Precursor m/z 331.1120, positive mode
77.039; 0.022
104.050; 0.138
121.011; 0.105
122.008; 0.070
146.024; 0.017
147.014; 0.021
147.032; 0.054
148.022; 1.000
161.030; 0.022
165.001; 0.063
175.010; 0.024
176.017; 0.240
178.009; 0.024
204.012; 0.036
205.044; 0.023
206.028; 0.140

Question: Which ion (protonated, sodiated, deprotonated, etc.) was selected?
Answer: [M+H]+
Question: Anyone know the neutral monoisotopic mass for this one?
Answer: 330.1038
Question: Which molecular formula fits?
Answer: C17H18N2O3S
Question: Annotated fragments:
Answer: 206.028 C10H8NO2S+; 204.012 C10H6NO2S+; 176.017 C9H6NOS+; 148.022 C8H6NS+
Question: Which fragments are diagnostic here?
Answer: 77.039 = phenyl
Question: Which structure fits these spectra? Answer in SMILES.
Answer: CC(C1CC1)N(C)C(=O)c1cnc(-c2ccc3c(c2)OCO3)s1
Question: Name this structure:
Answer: 2-(1,3-dioxaindan-5-yl)-N-(1-cyclopropylethyl)-N-methyl-1,3-thiazole-5-carboxamide
Question: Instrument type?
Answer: Bruker timsTOF Pro 2
Question: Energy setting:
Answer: 60 eV
Question: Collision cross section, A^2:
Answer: 179.9
